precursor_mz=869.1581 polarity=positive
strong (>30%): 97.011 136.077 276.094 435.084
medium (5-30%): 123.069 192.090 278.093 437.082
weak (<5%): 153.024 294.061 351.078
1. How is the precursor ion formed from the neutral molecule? [2M+H]+
2. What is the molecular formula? C20H19FN2O4S2
3. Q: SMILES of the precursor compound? c1cc(S(=O)(=O)N(CC(=O)NCc2cccs2)c2ccccc2OC)ccc1F
4. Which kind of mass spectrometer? Bruker timsTOF Pro 2
5. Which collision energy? stepped 20/40/60 eV
6. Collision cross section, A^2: 278.3
